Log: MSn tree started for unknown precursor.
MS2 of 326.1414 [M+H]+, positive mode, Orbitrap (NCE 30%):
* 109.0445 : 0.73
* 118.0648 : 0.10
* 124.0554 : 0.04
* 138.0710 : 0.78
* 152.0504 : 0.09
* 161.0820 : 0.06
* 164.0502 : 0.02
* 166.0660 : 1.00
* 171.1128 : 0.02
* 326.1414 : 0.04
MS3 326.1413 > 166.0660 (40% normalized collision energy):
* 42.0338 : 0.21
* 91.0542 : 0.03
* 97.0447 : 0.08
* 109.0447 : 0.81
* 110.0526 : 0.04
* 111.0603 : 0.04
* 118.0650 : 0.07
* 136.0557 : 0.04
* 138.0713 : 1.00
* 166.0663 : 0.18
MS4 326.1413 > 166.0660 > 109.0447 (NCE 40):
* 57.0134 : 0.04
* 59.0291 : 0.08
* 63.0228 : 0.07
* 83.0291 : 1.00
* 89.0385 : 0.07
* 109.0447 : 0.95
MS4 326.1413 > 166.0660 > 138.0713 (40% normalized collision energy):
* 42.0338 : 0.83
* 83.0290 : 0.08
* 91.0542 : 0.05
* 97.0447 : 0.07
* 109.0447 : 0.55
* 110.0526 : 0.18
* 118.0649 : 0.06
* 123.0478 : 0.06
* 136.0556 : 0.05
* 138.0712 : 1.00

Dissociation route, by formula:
C17H17FN5O+ -(C8H8N4)-> C9H9FNO+ -(C2H3NO)-> C7H6F+
C17H17FN5O+ -(C8H8N4)-> C9H9FNO+ -(CO)-> C8H9FN+
Question: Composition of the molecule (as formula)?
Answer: C17H16FN5O
Question: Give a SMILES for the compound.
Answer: Cc1ccc(-c2nnn(CC(=O)N(C)c3ccc(F)cc3)n2)cc1
